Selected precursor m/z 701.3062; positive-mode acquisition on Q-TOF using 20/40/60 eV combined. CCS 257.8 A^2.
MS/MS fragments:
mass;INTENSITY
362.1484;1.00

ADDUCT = [2M+Na]+
FORMULA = C19H21N3O3
RDBE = 11
